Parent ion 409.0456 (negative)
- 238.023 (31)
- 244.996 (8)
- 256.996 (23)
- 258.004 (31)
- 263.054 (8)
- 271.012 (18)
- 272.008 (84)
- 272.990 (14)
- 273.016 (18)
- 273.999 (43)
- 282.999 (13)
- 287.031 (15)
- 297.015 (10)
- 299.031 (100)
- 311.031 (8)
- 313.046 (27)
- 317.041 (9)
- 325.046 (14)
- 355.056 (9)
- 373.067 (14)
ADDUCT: [M+Cl]-
CANDIDATE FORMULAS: C12H17F3N2O6S (+0.7 ppm), C15H14ClF3N4O2 (+1.2 ppm), C16H19ClO8 (-1.7 ppm), C10H19F4O8P (+2.2 ppm); 84 CHNOPSFCl formulas within 5 ppm
FORMULA: C15H14ClF3N4O2
NEUTRAL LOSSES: ClH (hydrogen chloride) to 373.067
SMILES: Cc1[nH]c2c(N3CCOC(CO)C3)c(C#N)c(C(F)(F)F)nc2c1Cl
INSTRUMENT: Orbitrap ID-X
COLLISION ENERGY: NCE 60
